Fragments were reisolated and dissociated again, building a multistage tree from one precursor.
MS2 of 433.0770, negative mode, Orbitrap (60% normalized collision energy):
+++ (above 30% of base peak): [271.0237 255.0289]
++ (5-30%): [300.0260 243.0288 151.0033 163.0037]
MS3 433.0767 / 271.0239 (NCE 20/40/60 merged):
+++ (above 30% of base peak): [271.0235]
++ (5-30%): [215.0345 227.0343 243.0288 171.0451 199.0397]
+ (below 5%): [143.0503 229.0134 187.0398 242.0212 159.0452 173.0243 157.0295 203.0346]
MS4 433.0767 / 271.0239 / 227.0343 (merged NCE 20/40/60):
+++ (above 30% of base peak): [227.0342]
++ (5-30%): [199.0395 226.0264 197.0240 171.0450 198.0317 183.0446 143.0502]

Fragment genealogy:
C20H17O11-, minus C6H10O5 gives C14H7O6-, minus CO2 gives C13H7O4-
Q: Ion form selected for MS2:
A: [M-H]-
Q: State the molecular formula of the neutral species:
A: C20H18O11
Q: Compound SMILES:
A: O=c1c(OC2OC(CO)C(O)C2O)c(-c2ccc(O)c(O)c2)oc2cc(O)cc(O)c12
Q: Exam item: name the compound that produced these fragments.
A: Avicularin
